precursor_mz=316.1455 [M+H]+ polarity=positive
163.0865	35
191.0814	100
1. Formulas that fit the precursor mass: C17H18FN3O2 (-0.3 ppm), C18H22NO2P (-1.9 ppm), C12H19ClFN7 (+2.5 ppm); 18 CHNOPSFCl formulas within 5 ppm
2. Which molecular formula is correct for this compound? C17H18FN3O2
3. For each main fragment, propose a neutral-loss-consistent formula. 191.0814 C10H11N2O2+, 163.0865 C9H11N2O+
4. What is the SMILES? CC(C(=O)NCc1ccccc1F)n1nc(C2CC2)ccc1=O
5. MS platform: Orbitrap ID-X
6. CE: 20% (normalized)
